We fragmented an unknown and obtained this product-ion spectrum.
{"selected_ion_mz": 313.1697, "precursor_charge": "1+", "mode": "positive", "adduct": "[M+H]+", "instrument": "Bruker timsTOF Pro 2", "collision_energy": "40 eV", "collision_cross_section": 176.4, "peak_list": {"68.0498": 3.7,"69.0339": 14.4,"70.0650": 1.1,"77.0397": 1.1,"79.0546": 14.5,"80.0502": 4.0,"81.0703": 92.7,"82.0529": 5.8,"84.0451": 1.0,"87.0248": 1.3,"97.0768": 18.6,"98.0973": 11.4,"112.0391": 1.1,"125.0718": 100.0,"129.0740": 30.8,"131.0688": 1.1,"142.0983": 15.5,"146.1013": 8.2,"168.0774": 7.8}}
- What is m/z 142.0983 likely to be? C6H12N3O+
- Elemental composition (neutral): C14H24N4O2S
- What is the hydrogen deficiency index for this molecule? 5
- Substructures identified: urea; thioether
- Canonical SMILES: n1c(C)noc1CCCNC(=O)NC1CCCCC1SC
